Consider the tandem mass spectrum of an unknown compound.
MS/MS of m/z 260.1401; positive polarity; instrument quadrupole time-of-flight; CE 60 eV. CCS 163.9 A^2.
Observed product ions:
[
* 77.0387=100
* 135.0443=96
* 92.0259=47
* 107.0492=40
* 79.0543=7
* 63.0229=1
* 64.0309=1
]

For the [M+H]+ case the neutral comes to 260.1401 - 1.0073 = 259.1328 Da.
Taking C14H17N3O2 from the 12 candidates at 10 ppm (+2.9 ppm error, RDBE 8).
Product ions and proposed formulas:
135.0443 C8H7O2+, loss of C6H11N3; methylenedioxybenzyl or methoxybenzoyl
107.0492 C7H7O+, loss of C7H11N3O
79.0543 C6H7+, loss of C8H11N3O2
77.0387 C6H5+, loss of C8H13N3O2; phenyl
Annotation: C(CNC(=O)c1ccc(OC)cc1)Cn1ccnc1, C14H17N3O2
